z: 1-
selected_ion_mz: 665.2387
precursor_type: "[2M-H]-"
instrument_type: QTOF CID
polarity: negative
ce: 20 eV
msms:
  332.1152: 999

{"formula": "C18H15N5O2"}
